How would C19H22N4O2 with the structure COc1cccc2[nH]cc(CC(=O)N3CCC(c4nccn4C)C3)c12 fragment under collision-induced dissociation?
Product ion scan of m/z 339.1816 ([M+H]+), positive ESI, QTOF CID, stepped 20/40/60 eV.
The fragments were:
{83.061, 4};{95.061, 7};{103.055, 6};{109.077, 3};{117.059, 6};{121.077, 3};{123.093, 25};{130.066, 33};{132.082, 7};{145.053, 4};{152.119, 60};{160.077, 40};{173.048, 2};{188.072, 32};{321.172, 3};{339.182, 100}
